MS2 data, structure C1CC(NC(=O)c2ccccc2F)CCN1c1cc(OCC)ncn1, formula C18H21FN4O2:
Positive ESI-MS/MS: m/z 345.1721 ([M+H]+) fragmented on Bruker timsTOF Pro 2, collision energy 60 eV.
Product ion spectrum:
68.013 41 C3H2NO+
74.015 24
75.023 57 C6H3+
79.029 44 C4H3N2+
79.055 23 C6H7+
82.066 31 C5H8N+
84.081 192 C5H10N+
95.030 320 C6H4F+
106.030 31
106.066 26
123.025 999 C7H4FO+
124.051 419
134.061 74
150.067 87 C7H8N3O+
151.088 26
178.099 60
CCS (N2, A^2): 188.2
